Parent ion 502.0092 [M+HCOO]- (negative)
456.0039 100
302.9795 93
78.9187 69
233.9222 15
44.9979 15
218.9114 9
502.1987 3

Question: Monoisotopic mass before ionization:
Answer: 457.0129
Question: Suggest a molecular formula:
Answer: C17H20BrN3O3S2
Question: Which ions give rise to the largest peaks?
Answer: 456.0039 C17H19BrN3O3S2-, 233.9222 C6H5BrNO2S-, 78.9187 Br-
Question: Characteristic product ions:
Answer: 78.9187 = bromide
Question: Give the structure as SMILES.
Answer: CC(NC(=O)N1CCN(S(=O)(=O)c2cccc(Br)c2)CC1)c1cccs1
Question: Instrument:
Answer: Orbitrap ID-X, MSn scans merged into one pseudo-MS2
Question: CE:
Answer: NCE 15/20/40/60 merged
